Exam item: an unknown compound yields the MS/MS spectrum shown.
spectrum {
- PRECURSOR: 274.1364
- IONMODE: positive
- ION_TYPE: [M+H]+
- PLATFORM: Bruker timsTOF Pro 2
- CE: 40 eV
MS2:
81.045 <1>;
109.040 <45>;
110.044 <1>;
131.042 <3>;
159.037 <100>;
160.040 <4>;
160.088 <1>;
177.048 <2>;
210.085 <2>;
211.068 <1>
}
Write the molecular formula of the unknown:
C12H17F2N3O2
SMILES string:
CCOC1CC(NC(=O)c2cc(C)n(C(F)F)n2)C1
What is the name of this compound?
1-(difluoromethyl)-5-methyl-N-[(1s,3s)-3-ethoxycyclobutyl]-1H-pyrazole-3-carboxamide
